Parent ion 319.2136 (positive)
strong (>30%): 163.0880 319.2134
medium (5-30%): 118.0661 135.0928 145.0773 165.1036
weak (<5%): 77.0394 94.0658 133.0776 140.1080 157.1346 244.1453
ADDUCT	[M+H]+
NEUTRAL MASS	318.2056
CANDIDATE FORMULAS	C10H26N10S (+0.2 ppm), C14H27FN4O3 (-1.2 ppm), C17H26N4O2 (+2.3 ppm), C17H34OS2 (+3.8 ppm); 13 CHNOPSFCl formulas within 10 ppm
FORMULA	C17H26N4O2
FRAGMENTS	163.0880 C9H11N2O+, 145.0773 C9H9N2+, 135.0928 C8H11N2+
GROUPS	amide; tertiary amine; piperidine; morpholine; pyrimidine
NAME	2-methyl-5-{4-methyl-octahydro-2H-pyrido[4,3-b][1,4]oxazine-6-carbonyl}-4-(propan-2-yl)pyrimidine
SMILES	Cc1ncc(C(=O)N2CCC3OCCN(C)C3C2)c(C(C)C)n1
INSTRUMENT	Bruker timsTOF Pro 2
COLLISION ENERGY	stepped 20/40/60 eV
CCS	184.7
